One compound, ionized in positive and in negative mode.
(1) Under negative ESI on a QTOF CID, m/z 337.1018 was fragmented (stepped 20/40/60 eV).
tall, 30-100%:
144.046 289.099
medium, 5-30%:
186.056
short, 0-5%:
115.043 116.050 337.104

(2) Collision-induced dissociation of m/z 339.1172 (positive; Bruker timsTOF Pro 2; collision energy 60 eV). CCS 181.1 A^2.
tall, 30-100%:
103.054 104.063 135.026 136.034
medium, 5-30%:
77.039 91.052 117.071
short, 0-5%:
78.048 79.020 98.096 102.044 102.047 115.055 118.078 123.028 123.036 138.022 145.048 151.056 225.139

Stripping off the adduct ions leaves 338.1091 from 337.1018 as [M-H]-; 338.1099 from 339.1172 as [M+H]+.
- Molecular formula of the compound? C19H18N2O2S
- Product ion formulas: from the [M-H]- precursor, 289.099 C18H13N2O2-; 186.056 C11H8NO2-; 144.046 C9H6NO-; 116.050 C8H6N-
- Structural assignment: C(=O)(NC(CSC)c1ccccc1)c1cc2ccccc2c(=O)[nH]1
